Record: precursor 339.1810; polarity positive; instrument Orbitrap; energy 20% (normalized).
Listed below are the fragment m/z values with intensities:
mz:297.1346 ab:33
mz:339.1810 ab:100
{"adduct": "[M+H]+", "neutral_mass": "338.1743", "candidate_formulas": "C11H26N6O4S (+0.3 ppm), C19H22N4O2 (-1.6 ppm), C18H26O6 (+2.3 ppm), C13H28Cl2N6 (-4.5 ppm); 20 CHNOPSFCl formulas within 5 ppm", "formula": "C19H22N4O2", "precursor_ion": "C19H23N4O2+", "fragments": "297.1346 C16H17N4O2+", "smiles": "CCOc1cccc(CNc2nc3ccncc3n(C(C)C)c2=O)c1", "name": "2-{[(3-ETHOXYPHENYL)METHYL]AMINO}-4-(PROPAN-2-YL)-3H,4H-PYRIDO[3,4-B]PYRAZIN-3-ONE"}
